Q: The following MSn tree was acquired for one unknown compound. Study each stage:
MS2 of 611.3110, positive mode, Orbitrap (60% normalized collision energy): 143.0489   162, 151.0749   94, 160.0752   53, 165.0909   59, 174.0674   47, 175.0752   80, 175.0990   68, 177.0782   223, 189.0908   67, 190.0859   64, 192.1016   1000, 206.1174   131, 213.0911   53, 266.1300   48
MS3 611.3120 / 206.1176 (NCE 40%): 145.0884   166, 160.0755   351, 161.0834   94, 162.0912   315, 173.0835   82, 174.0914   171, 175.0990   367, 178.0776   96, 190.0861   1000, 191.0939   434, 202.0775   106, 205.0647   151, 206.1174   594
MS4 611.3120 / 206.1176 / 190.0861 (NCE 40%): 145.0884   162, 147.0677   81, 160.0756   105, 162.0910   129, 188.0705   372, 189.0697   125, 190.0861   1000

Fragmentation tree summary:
C37H43N2O6+, minus C25H27NO4 gives C12H16NO2+, minus CH4 gives C11H12NO2+
Fragmented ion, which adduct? [M+H]+. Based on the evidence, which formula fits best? C37H42N2O6. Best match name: Daurisoline. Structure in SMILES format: COc1cc2c(cc1O)C(Cc1ccc(O)c(Oc3ccc(CC4c5cc(OC)c(OC)cc5CCN4C)cc3)c1)N(C)CC2.
